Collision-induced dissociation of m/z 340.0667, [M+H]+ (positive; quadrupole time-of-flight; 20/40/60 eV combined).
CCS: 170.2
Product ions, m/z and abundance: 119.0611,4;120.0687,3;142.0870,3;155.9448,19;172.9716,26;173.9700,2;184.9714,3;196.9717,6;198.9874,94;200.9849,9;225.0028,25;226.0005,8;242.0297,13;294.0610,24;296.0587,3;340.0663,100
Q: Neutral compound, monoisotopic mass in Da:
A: 339.0582
Q: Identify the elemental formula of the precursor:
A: C14H19BrN3O2+
Q: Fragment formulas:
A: 294.0610 C13H17BrN3+; 242.0297 C9H13BrN3+; 226.0005 C8H9BrN3+; 225.0028 C9H10BrN2+; 198.9874 C7H8BrN2+; 196.9717 C7H6BrN2+; 172.9716 C5H6BrN2+; 155.9448 C5H3BrN+
Q: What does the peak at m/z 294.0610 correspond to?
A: C13H17BrN3+
Q: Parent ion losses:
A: CH2O2 (formic acid (or H2O + CO)) to 294.0610
Q: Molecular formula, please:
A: C14H18BrN3O2
Q: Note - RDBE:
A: 7
Q: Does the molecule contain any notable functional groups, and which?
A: carboxylic acid, tertiary amine, aniline nitrogen, pyridine, piperazine, aryl bromide
Q: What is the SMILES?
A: O=C(O)C(C1CC1)N1CCN(c2ccc(Br)cn2)CC1
